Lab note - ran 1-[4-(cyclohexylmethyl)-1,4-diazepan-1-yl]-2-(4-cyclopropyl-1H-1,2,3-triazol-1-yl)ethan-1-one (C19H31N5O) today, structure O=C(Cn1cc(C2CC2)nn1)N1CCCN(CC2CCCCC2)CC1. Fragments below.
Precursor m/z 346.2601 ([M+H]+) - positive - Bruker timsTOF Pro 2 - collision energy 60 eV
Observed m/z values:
80.0499=20,82.0662=20,84.0815=24,93.0574=20,94.0655=100,95.0861=25,96.0812=28,97.1016=25,98.0840=33,101.1077=20,111.0920=54,112.0761=89,126.1283=19,152.1438=21,169.1708=25,197.2020=48
Collision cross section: 183.0
